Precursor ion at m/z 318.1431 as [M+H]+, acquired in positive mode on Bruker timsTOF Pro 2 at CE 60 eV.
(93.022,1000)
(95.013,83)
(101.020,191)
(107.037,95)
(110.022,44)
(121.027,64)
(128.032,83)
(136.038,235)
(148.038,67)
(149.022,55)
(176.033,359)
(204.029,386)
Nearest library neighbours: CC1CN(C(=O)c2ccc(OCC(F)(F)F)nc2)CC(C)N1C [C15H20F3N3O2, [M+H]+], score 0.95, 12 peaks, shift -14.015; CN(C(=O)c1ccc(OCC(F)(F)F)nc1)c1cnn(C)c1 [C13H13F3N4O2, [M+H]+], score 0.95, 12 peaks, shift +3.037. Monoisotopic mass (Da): 317.1351. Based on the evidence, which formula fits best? C14H18F3N3O2. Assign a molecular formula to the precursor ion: C14H19F3N3O2+. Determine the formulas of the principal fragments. 176.033 C7H5F3NO+; 148.038 C6H5F3N+; 121.027 C7H5O2+; 101.020 C2H4F3O+. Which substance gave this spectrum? 3,5-dimethyl-1-[6-(2,2,2-trifluoroethoxy)pyridine-3-carbonyl]piperazine. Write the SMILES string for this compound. CC1CN(C(=O)c2ccc(OCC(F)(F)F)nc2)CC(C)N1.
